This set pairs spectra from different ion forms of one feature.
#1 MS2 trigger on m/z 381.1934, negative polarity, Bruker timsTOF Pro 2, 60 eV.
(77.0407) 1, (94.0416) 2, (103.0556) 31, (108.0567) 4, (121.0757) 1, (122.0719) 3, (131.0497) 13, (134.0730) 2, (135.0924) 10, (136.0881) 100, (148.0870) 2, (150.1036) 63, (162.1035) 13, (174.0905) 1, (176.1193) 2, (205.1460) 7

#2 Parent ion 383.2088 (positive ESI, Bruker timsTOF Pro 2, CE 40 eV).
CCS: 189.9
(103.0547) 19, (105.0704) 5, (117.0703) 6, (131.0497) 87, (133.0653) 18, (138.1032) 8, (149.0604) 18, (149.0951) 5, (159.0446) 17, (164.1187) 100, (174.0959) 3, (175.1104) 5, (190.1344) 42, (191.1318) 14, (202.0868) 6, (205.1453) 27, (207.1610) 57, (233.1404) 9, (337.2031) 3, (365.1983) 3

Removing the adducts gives 382.2007 from 381.1934 as [M-H]-; 382.2015 from 383.2088 as [M+H]+.
Question: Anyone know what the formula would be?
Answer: C21H26N4O3
Question: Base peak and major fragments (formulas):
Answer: from the [M+H]+ precursor, 207.1610 C11H19N4+; 205.1453 C11H17N4+; 190.1344 C11H16N3+; 164.1187 C9H14N3+; 131.0497 C9H7O+
Question: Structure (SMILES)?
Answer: CC(C)c1ccnc(N2CCN(C(=O)CCc3ccccc3C(=O)O)CC2)n1
Question: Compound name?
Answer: 2-(3-oxo-3-{4-[4-(propan-2-yl)pyrimidin-2-yl]piperazin-1-yl}propyl)benzoic acid
